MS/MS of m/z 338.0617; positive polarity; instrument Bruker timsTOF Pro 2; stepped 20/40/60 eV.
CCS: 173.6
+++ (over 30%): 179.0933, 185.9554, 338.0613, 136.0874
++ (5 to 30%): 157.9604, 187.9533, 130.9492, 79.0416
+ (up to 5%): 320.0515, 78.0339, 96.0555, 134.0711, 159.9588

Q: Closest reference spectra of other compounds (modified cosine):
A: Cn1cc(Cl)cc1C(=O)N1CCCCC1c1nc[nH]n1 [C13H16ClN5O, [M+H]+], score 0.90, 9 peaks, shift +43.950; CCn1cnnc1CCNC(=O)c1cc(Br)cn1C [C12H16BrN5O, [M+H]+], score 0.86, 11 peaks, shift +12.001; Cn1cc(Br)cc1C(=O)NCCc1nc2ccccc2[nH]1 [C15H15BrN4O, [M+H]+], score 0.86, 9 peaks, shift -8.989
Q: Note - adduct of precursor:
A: [M+H]+
Q: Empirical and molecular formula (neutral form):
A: C13H16BrN5O
Q: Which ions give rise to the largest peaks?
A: 320.0515 C13H15BrN5+, 185.9554 C6H5BrNO+, 179.0933 C8H11N4O+, 157.9604 C5H5BrN+, 136.0874 C7H10N3+, 79.0416 C5H5N+
Q: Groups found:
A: amide; aryl bromide
Q: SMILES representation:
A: Cn1cc(Br)cc1C(=O)NCCc1nncn1C1CC1
